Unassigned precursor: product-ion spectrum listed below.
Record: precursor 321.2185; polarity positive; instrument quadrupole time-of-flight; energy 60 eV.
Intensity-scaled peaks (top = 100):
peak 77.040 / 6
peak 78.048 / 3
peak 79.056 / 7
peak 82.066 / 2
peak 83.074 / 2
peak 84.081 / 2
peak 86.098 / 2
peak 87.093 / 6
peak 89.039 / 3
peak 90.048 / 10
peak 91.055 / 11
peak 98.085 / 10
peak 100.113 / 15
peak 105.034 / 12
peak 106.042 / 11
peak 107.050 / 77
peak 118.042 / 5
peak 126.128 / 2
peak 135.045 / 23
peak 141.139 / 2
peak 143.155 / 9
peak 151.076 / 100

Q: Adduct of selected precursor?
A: [M+H]+
Q: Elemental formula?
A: C18H28N2O3
Q: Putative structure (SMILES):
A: COc1ccc(CC(=O)N2CCN(C)CC2C(C)C)cc1OC
